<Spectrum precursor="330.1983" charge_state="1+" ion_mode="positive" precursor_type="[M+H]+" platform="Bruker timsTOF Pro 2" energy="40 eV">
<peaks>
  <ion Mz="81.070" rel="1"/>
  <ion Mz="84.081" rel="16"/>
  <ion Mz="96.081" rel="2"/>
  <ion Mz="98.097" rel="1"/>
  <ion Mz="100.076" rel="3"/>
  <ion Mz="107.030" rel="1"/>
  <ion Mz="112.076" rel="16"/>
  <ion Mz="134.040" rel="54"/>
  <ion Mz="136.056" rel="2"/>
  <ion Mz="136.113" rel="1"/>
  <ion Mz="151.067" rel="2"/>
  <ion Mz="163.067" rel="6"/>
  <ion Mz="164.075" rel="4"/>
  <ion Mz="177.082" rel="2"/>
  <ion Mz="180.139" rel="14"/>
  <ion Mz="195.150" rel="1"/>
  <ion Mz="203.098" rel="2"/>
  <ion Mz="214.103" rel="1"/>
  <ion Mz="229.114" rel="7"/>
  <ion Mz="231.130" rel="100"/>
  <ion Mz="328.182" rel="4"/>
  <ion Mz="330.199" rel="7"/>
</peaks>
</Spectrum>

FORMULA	C19H24FN3O
NAME	5-fluoro-2-({4-[(2-oxopiperidin-1-yl)methyl]piperidin-1-yl}methyl)benzonitrile
SMILES	N#Cc1cc(F)ccc1CN1CCC(CN2CCCCC2=O)CC1
